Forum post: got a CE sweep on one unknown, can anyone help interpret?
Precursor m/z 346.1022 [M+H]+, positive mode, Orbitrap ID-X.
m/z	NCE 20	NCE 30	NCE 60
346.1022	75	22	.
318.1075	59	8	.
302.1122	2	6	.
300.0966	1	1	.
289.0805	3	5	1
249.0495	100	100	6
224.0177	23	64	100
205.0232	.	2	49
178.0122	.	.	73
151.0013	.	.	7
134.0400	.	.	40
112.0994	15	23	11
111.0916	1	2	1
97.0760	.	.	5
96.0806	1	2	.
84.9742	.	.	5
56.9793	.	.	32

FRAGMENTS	318.1075 C16H17FN3OS+, 249.0495 C12H10FN2OS+, 205.0232 C10H6FN2S+, 178.0122 C9H5FNS+, 112.0994 C6H12N2+
FORMULA	C17H16FN3O2S
SMILES	O=C(c1csc(-c2ccc(F)cc2)n1)N1CCN(C2CC2)C(=O)C1
